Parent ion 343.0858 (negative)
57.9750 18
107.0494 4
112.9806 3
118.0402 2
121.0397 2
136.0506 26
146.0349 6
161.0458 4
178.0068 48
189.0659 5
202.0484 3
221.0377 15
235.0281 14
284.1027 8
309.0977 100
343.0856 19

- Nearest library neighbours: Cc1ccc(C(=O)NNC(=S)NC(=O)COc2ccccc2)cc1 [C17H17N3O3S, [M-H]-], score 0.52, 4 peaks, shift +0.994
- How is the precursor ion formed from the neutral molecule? [M-H]-
- From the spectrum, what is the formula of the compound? C16H16N4O3S
- Elemental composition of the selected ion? C16H15N4O3S-
- Assigned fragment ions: 235.0281 C9H7N4O2S-; 221.0377 C10H9N2O2S-; 178.0068 C7H4N3OS-; 136.0506 C6H6N3O-; 112.9806 C3HN2OS-; 107.0494 C7H7O-; 57.9750 CNS-
- Rings/DBs: 11
- Proposed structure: Cc1cccc(OCC(=O)NC(=S)NNC(=O)c2ccncc2)c1
- MS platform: Orbitrap ID-X
- Which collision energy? NCE 20%
